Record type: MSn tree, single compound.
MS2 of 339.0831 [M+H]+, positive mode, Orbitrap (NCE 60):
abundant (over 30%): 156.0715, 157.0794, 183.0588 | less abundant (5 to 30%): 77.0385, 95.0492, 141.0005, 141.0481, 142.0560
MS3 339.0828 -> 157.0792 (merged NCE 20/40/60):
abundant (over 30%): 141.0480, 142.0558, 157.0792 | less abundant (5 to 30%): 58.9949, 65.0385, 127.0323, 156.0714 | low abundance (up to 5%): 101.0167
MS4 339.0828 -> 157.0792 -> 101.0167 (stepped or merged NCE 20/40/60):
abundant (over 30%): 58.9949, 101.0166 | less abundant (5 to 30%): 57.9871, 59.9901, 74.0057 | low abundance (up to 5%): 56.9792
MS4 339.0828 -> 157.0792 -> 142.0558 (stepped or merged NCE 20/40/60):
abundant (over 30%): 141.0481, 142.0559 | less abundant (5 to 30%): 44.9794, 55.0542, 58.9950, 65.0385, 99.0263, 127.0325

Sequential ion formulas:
C15H19N2O3S2+ -(C8H6O3S)-> C7H13N2S+ -(C4H8)-> C3H5N2S+
C15H19N2O3S2+ -(C8H6O3S)-> C7H13N2S+ -(CH3)-> C6H10N2S+
1. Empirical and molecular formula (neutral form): C15H18N2O3S2
2. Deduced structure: c1ccc(S(=O)(=O)CC(=O)Nc2nc(C(C)(C)C)cs2)cc1
